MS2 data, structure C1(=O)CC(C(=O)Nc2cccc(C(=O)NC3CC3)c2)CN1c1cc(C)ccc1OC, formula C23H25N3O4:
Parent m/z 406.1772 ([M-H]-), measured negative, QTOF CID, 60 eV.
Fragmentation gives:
92.050	28	C6H6N-
118.029	24	C7H4NO-
121.052	19
146.061	70	C9H8NO-
148.040	31	C8H6NO2-
175.088	100	C10H11N2O-
201.066	23	C11H9N2O2-
229.098	76	C13H13N2O2-
